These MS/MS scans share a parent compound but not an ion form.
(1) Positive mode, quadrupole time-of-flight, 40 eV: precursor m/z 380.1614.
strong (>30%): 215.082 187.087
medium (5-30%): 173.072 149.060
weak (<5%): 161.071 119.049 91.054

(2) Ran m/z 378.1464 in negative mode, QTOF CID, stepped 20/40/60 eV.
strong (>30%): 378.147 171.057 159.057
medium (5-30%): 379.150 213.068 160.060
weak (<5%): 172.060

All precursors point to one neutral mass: 379.1541 from 380.1614 as [M+H]+; 379.1537 from 378.1464 as [M-H]-.
FORMULA: C21H21N3O4
FRAGMENTS: from the [M+H]+ precursor, 215.082 C12H11N2O2+, 187.087 C11H11N2O+, 173.072 C10H9N2O+, 149.060 C9H9O2+, 119.049 C8H7O+
SMILES: O=C(CCCc1nc2ccccc2c(=O)[nH]1)NCCc1ccc2c(c1)OCO2
NAME: N-[2-(1,3-dioxaindan-5-yl)ethyl]-4-(4-oxo-3,4-dihydroquinazolin-2-yl)butanamide
